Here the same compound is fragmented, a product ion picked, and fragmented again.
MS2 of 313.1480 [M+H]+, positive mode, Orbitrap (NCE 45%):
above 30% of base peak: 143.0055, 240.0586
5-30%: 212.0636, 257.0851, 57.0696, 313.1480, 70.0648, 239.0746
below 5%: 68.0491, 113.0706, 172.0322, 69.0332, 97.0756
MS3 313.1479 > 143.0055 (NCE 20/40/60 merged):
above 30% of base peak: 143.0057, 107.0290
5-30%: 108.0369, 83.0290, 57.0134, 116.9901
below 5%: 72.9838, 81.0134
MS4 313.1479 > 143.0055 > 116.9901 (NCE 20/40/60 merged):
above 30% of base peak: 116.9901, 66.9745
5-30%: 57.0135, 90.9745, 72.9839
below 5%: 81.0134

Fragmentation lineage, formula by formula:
C16H23ClFN2O+ -(C9H18N2O)-> C7H5ClF+ -(C2H2)-> C5H3ClF+
Elemental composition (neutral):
C16H22ClFN2O
In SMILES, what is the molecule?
CC(C)(C)NC(=O)C1CCN(Cc2c(F)cccc2Cl)C1
